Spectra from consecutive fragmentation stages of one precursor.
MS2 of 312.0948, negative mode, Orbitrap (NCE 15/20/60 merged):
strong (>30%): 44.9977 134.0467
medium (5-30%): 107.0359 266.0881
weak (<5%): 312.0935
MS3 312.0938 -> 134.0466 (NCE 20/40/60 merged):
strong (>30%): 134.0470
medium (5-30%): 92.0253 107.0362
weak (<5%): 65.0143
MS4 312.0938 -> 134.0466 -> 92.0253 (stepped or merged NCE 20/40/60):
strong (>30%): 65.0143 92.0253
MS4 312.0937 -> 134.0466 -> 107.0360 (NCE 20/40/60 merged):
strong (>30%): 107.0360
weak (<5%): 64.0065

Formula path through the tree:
C11H14N5O6- -(C6H10O6)-> C5H4N5- -(CH2N2)-> C4H2N3-
C11H14N5O6- -(C6H10O6)-> C5H4N5- -(CHN)-> C4H3N4-
{"adduct": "[M+HCOO]-", "formula": "C10H13N5O4", "smiles": "Nc1ncnc2c1ncn2C1OC(CO)C(O)C1O"}
